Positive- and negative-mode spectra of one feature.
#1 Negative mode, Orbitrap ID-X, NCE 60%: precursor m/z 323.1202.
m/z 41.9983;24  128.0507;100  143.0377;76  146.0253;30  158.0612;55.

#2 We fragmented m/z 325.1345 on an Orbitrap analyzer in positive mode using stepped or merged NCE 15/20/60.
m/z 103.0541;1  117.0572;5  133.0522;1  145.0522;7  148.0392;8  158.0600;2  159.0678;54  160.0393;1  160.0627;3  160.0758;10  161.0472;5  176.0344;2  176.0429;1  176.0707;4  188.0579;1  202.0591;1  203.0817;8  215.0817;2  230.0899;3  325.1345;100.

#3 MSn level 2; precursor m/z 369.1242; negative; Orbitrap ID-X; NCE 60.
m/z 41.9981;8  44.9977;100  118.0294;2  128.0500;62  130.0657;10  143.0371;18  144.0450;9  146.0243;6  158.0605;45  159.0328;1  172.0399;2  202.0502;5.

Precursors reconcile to 324.1275 from 323.1202 as [M-H]-, 324.1272 from 325.1345 as [M+H]+, 324.1260 from 369.1242 as [M+HCOO]-.
{"formula": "C19H17FN2O2", "fragments": "from the [M+H]+ precursor, 203.0817 C11H11N2O2+, 160.0758 C10H10NO+, 159.0678 C10H9NO+, 145.0522 C9H7NO+, 117.0572 C8H7N+", "smiles": "COc1ccc2nccc(C(=O)NCCc3ccc(F)cc3)c2c1"}
